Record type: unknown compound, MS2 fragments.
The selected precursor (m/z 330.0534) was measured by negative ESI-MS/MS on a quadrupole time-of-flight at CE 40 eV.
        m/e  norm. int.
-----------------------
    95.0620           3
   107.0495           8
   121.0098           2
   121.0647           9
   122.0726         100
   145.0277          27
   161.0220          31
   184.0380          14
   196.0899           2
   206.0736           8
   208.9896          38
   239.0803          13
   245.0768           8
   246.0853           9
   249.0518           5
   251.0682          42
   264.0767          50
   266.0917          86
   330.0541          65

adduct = [M-H]-
formula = C13H12F3N3O2S
groups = aniline nitrogen, sulfonamide, benzene ring, pyrimidine, trifluoromethyl
smiles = c1nc(CC)ncc1NS(=O)(=O)c1cccc(C(F)(F)F)c1
